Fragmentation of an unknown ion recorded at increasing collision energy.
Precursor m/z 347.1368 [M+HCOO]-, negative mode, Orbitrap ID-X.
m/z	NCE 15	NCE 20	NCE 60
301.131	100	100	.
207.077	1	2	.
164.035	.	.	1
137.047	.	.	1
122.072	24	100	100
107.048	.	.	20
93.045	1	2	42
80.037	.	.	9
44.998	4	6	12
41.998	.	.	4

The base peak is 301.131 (C15H17N4O3-) when the collision energy is low and 122.072 (C6H8N3-) when it is high.
fragments	301.131 C15H17N4O3-; 122.072 C6H8N3-; 107.048 C5H5N3-; 93.045 C5H5N2-
formula	C15H18N4O3
name	N-(3,4-DIMETHOXYPHENYL)-1H,4H,5H,6H,7H-IMIDAZO[4,5-C]PYRIDINE-5-CARBOXAMIDE
smiles	COc1ccc(NC(=O)N2CCc3nc[nH]c3C2)cc1OC
